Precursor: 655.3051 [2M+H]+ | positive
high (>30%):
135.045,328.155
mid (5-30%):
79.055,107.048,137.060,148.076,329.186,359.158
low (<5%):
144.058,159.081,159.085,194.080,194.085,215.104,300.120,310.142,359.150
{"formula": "C19H21NO4", "smiles": "COc1cccc(C2CC(O)CN2C(=O)c2ccoc2C2CC2)c1", "instrument": "Bruker timsTOF Pro 2", "collision_energy": "stepped 20/40/60 eV", "ccs": "249.3"}
